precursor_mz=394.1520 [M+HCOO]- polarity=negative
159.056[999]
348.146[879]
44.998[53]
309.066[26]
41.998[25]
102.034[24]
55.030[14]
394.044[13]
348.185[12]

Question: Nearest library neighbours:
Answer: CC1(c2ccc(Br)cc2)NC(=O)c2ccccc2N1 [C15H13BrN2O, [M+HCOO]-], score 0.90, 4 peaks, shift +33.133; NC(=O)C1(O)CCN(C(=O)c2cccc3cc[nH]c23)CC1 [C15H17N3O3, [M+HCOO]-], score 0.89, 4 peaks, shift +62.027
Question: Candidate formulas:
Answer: C19H19N5O2 (-0.2 ppm), C11H23N7O4S (+1.6 ppm), C8H22ClF2N9O2 (-4.3 ppm); 27 CHNOPSFCl formulas within 5 ppm
Question: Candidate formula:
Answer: C19H19N5O2
Question: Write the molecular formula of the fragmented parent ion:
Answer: C20H20N5O4-
Question: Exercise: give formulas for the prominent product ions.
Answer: 348.146 C19H18N5O2-, 159.056 C9H7N2O-
Question: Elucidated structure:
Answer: O=C(Cc1n[nH]c(=O)c2ccccc12)NC1CCN(c2ccccn2)C1
Question: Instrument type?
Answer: Orbitrap ID-X
Question: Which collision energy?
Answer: stepped or merged NCE 15/20/60
